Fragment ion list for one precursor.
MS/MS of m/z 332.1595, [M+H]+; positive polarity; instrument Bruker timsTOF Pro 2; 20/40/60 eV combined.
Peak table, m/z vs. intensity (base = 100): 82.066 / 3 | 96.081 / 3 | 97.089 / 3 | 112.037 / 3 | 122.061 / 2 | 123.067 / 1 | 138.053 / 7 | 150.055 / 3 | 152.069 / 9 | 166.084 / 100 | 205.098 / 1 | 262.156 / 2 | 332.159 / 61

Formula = C15H20F3N3O2
Smiles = COc1cc(C(=O)NC2CCC(C(F)(F)F)N(C)C2)cc(C)n1
